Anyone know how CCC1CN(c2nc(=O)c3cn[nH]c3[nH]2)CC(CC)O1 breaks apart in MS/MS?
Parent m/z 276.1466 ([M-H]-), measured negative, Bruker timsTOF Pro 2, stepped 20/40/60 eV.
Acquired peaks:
276.147 = 1.00 C13H18N5O2-; 204.090 = 0.29 C9H10N5O-; 151.026 = 0.28; 218.105 = 0.25 C10H12N5O-; 95.061 = 0.13; 174.042 = 0.11 C7H4N5O-; 164.058 = 0.09 C6H6N5O-; 258.136 = 0.09 C13H16N5O-
